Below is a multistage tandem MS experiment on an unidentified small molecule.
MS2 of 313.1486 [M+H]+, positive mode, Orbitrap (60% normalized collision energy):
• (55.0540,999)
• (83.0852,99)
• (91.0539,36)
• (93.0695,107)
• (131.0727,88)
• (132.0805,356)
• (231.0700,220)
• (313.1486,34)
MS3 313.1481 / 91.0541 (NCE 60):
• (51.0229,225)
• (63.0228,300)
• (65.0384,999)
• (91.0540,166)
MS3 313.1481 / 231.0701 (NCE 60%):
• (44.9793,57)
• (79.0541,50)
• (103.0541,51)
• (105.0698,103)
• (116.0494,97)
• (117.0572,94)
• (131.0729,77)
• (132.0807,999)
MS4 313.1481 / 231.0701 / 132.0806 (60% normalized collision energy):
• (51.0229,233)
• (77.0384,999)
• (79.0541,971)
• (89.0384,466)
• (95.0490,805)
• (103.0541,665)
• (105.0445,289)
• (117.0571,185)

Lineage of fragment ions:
C17H21N4S+, minus C10H14N4S gives C7H7+
C17H21N4S+, minus C6H10 gives C11H11N4S+
FORMULA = C17H20N4S
SMILES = Cc1cc(C)cc(-c2nnc3sc(C4CCCCC4)nn23)c1
